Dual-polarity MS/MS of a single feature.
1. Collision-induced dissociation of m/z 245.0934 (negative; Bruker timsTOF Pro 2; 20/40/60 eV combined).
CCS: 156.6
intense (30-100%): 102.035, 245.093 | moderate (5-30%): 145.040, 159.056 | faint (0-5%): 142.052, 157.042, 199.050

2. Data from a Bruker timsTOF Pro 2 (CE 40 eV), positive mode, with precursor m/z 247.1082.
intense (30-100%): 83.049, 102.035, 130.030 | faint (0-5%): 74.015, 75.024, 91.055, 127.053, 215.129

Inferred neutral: 246.1007 from 245.0934 as [M-H]-, 246.1009 from 247.1082 as [M+H]+
Give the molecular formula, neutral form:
C13H14N2O3
Fragment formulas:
from the [M+H]+ precursor, 130.030 C8H4NO+, 102.035 C7H4N+, 83.049 C5H7O+
What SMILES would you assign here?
N#Cc1cccc(C(=O)NCC2(O)CCOC2)c1
